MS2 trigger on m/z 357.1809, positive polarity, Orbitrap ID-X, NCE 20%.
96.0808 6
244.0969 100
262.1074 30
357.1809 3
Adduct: [M+H]+
Candidate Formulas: C20H24N2O4 (0.0 ppm), C10H22F2N8O4 (+1.2 ppm), C15H25ClN6O2 (+2.4 ppm), C23H23F3 (-4.4 ppm); 30 CHNOPSFCl formulas within 5 ppm
Formula: C20H24N2O4
Fragments: 244.0969 C14H14NO3+, 96.0808 C6H10N+
Class: Benzoic acids and derivatives
Smiles: c1cc(C(=O)N2CCCCCC2=O)cc(C(=O)N2CCCCCC2=O)c1
